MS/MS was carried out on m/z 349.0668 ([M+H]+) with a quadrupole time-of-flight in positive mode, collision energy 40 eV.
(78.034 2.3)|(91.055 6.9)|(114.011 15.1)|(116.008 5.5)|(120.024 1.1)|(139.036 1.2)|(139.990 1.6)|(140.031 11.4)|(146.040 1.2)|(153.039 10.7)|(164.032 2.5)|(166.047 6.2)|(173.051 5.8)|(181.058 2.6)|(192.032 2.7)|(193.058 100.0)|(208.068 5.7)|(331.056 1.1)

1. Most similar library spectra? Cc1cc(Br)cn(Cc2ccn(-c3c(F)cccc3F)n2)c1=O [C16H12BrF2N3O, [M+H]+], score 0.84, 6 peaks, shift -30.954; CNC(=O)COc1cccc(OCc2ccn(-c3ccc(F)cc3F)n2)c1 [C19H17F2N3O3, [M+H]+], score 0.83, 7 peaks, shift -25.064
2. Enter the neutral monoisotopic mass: 348.0589
3. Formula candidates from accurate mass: C16H11ClF2N4O (+1.7 ppm), C10H12F4N2O7 (+4.2 ppm), C14H21O4PS2 (-6.8 ppm), C11H14ClFN6O2S (+6.8 ppm), C11H16N4O5S2 (+9.5 ppm); 130 CHNOPSFCl formulas within 10 ppm
4. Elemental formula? C16H11ClF2N4O
5. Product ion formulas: 208.068 C10H8F2N3+; 193.058 C10H7F2N2+; 173.051 C10H6FN2+; 114.011 C5H5ClN+
6. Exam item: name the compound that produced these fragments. 3-chloro-N-{[1-(2,6-difluorophenyl)-1H-pyrazol-3-yl]methyl}pyridine-4-carboxamide
7. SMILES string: c1(F)cccc(F)c1-n1ccc(CNC(=O)c2ccncc2Cl)n1
